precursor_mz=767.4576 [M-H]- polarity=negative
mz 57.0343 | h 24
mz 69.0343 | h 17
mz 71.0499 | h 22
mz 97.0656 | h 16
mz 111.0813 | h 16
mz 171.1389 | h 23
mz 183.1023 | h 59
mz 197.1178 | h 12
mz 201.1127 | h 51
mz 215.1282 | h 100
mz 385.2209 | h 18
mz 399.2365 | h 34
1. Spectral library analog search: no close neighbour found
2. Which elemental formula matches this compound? C41H68O13
3. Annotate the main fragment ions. 399.2365 C21H35O7-, 385.2209 C20H33O7-, 215.1282 C11H19O4-, 201.1127 C10H17O4-, 183.1023 C10H15O3-, 171.1389 C10H19O2-, 71.0499 C4H7O-, 57.0343 C3H5O-
4. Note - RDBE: 8
5. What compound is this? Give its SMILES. CCC(O)CC1CCC(C(C)C(=O)OC(C)CC2CCC(C(C)C(=O)OC(C)CC3CCC(C(C)C(=O)OC(C)CC4CCC(C(C)C(=O)O)O4)O3)O2)O1
6. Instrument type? Orbitrap ID-X
7. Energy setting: NCE 20/30/60 merged
